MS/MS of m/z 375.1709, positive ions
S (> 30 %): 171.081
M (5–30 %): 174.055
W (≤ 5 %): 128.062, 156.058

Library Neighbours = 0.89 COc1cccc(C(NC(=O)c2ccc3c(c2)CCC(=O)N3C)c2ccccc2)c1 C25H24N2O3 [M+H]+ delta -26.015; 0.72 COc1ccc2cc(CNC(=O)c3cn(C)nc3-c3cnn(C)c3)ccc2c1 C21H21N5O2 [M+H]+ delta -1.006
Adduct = [M+H]+
Neutral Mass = 374.1630
Formula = C23H22N2O3
Smiles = c12cc(C(=O)N(C)Cc3ccc4cc(OC)ccc4c3)ccc1NC(=O)CC2
Instrument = Bruker timsTOF Pro 2
Collision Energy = 40 eV
Ccs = 196.5
